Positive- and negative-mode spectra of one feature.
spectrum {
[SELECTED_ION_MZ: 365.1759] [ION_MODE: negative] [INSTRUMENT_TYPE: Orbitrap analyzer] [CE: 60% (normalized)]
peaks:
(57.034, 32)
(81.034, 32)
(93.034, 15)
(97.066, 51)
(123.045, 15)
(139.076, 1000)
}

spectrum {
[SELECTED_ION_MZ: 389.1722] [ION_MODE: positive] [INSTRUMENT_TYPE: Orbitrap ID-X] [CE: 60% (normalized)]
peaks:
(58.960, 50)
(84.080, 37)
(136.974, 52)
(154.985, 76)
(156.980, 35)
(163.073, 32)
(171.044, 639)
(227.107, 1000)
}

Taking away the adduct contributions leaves 366.1832 from 365.1759 as [M-H]-; 366.1830 from 389.1722 as [M+Na]+.
FORMULA: C23H26O4
FRAGMENTS: from the [M+Na]+ precursor, 227.107 C15H15O2+; 171.044 C11H7O2+; 163.073 C8H12NaO2+
SMILES: CC1(C)CC(=O)C(C2C3=C(CC(C)(C)CC3=O)Oc3ccccc32)C(=O)C1
